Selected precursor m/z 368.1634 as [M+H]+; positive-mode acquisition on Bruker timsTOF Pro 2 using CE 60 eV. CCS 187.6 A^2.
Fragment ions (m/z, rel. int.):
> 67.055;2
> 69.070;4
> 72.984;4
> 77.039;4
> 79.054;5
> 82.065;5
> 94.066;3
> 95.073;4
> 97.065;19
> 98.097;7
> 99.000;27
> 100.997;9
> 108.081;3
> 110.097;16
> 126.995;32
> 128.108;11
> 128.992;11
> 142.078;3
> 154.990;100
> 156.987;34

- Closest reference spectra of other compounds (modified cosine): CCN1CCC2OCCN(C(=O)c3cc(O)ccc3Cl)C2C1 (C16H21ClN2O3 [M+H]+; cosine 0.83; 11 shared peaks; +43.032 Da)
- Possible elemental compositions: C12H23ClF5N5 (-0.2 ppm), C19H26ClNO4 (+3.0 ppm), C8H24F3N9S2 (+3.6 ppm); 72 CHNOPSFCl formulas within 10 ppm
- What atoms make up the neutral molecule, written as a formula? C19H26ClNO4
- For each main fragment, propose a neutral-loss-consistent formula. 154.990 C7H4ClO2+, 126.995 C6H4ClO+, 99.000 C5H4Cl+
- Single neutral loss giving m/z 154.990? C12H23NO2
- Connectivity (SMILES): CN(CC1(O)CCOCC1)C(=O)c1cc(Cl)ccc1OC1CCCC1
